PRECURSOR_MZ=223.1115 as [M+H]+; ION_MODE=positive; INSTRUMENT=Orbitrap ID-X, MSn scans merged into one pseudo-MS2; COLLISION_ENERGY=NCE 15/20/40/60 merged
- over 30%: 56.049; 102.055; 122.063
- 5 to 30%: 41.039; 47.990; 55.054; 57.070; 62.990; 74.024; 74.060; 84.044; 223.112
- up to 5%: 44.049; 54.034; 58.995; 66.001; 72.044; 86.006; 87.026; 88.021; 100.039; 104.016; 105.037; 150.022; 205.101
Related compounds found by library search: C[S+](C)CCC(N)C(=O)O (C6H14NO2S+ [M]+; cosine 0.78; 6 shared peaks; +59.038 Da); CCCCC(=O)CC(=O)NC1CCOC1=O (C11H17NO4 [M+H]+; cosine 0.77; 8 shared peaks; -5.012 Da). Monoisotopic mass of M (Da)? 222.1038. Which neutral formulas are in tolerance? C6H12F2N6O (+0.7 ppm), C16H14O (-1.1 ppm), C8H18N2O3S (+1.8 ppm); 5 CHNOPSFCl formulas within 5 ppm. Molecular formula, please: C8H18N2O3S. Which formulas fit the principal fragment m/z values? 122.063 C4H12NOS+, 102.055 C4H8NO2+, 74.060 C3H8NO+, 74.024 C2H4NO2+, 62.990 CH3OS+, 57.070 C4H9+, 56.049 C3H6N+, 55.054 C4H7+. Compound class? Organic acids and derivatives > Carboxylic acids and derivatives > Amino acids, peptides, and analogues. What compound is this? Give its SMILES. N=S(=O)(CCCC)CCC(N)C(=O)O.
